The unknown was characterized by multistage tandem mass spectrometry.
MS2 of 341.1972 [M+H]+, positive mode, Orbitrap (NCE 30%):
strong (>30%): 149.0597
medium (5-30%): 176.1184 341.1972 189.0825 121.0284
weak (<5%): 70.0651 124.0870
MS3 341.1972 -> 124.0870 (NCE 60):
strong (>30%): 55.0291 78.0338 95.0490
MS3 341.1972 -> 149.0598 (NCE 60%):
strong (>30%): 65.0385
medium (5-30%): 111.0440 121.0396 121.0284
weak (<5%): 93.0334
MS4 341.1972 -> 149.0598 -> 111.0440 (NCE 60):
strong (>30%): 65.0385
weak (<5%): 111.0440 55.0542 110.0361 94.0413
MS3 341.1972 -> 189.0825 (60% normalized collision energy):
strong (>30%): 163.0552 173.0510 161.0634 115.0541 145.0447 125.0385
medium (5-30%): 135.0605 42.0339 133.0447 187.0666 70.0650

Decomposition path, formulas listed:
C19H25N4O2+ -(C13H15NO2)-> C6H10N3+
C19H25N4O2+ -(C10H16N4)-> C9H9O2+ -(C3H2)-> C6H7O2+
Q: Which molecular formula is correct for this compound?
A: C19H24N4O2
Q: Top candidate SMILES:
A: CCOc1ccc(C(=O)NC2CCCN(c3ccc(C)nn3)C2)cc1
